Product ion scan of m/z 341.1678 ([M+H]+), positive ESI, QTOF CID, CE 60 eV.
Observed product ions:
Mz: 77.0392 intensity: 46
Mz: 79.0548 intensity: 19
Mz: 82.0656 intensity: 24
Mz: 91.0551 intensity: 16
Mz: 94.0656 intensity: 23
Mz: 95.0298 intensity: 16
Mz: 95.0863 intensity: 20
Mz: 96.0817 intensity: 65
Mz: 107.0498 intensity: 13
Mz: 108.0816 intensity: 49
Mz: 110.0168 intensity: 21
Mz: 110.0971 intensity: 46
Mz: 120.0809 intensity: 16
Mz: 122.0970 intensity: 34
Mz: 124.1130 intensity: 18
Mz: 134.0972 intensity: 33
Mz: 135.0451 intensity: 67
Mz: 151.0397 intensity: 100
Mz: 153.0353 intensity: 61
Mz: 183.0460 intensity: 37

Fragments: 183.0460 C9H8FO3+, 151.0397 C8H7O3+, 122.0970 C8H12N+, 110.0971 C7H12N+, 96.0817 C6H10N+, 95.0863 C7H11+, 94.0656 C6H8N+, 82.0656 C5H8N+
Formula: C17H22F2N2O3
Rdbe: 7
Smiles: COc1ccc(C(=O)N2CCC3(CCCNC3)C2)c(OC(F)F)c1
